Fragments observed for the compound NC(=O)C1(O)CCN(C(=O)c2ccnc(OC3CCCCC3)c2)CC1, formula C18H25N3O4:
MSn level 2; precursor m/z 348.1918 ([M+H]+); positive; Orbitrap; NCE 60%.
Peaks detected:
122.0232[1.000]
94.0283[0.599]
139.0498[0.567]
98.0597[0.236]
109.0756[0.218]
83.0487[0.214]
56.0492[0.182]
55.0539[0.125]
110.0595[0.121]
140.0338[0.090]
221.0914[0.089]
111.0549[0.085]
